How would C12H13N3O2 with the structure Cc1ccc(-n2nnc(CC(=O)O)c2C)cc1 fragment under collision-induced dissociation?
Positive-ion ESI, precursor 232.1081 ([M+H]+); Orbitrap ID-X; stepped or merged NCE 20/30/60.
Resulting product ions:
M/Z	RA
91.0540	0.11
115.0541	0.16
116.0619	0.04
142.0651	0.06
143.0729	0.27
156.0808	0.05
157.0886	0.13
158.0964	1.00
232.1081	0.31
